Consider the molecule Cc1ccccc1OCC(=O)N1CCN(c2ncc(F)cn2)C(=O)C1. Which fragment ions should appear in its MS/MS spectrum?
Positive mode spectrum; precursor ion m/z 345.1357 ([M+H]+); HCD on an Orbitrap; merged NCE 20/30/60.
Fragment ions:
<x>56.049 85.052 91.054 121.065 140.062 154.077 181.089 192.102 195.068 238.086 317.141 345.136</x>
<RelativeIntensity>13 27 33 32 56 16 46 86 42 28 12 100</RelativeIntensity>
